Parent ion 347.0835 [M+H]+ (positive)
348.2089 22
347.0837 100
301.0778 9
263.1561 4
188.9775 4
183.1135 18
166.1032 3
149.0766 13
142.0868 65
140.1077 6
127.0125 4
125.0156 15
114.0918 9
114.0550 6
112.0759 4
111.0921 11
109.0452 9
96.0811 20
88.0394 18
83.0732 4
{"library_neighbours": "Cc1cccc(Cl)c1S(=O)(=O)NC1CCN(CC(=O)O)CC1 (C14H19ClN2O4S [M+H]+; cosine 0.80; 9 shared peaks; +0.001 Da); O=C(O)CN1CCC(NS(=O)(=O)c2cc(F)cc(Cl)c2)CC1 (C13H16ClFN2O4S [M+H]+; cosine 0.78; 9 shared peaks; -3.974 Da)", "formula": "C14H19ClN2O4S", "fragments": "142.0868 C7H12NO2+, 96.0811 C6H10N+, 88.0394 C3H6NO2+", "smiles": "Cc1cc(S(=O)(=O)NC2CCN(CC(=O)O)CC2)ccc1Cl", "instrument": "Bruker timsTOF Pro 2", "collision_energy": "20/40/60 eV combined", "ccs": "186.2"}
